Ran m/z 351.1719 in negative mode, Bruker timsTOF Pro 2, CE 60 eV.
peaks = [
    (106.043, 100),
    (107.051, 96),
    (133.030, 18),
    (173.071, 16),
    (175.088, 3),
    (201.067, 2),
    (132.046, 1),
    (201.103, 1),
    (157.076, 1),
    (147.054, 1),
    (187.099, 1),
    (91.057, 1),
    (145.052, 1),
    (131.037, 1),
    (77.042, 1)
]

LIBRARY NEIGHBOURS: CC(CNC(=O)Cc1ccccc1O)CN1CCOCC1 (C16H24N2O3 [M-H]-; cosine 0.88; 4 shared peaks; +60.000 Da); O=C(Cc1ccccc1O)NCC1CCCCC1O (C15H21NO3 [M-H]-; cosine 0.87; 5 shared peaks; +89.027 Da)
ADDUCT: [M-H]-
FORMULA: C21H24N2O3
SMILES: C(NC(=O)Cc1ccccc1OC)c1cccc(NC(=O)C2CCC2)c1
NAME: N-(3-{[2-(2-methoxyphenyl)acetamido]methyl}phenyl)cyclobutanecarboxamide
